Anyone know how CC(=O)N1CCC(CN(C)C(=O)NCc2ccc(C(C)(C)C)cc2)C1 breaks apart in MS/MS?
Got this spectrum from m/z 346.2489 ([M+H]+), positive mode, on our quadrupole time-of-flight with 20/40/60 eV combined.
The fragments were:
84.0809:140[C5H10N+] 105.0703:134 117.0703:242[C9H9+] 119.0859:159[C9H11+] 132.0940:292[C10H12+] 147.1175:999[C11H15+] 157.1343:822[C8H17N2O+] 346.2490:183[C20H32N3O2+]
CCS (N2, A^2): 187.6
